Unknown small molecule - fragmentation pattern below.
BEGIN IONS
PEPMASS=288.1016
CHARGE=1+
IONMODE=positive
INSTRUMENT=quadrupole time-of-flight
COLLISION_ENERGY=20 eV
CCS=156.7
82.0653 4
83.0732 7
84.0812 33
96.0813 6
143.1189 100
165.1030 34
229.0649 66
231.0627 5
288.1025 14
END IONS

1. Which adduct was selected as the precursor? [M+H]+
2. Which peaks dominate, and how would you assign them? 229.0649 C9H13N2O3S+; 143.1189 C7H15N2O+; 84.0812 C5H10N+
3. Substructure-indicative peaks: 84.0812 = tetrahydropyridinium (piperidine type)
4. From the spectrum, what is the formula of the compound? C11H17N3O4S
5. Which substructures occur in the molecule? amide; sulfonamide; piperidine
6. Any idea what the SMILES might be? CNC(=O)C1CCCCN1S(=O)(=O)Cc1ccon1
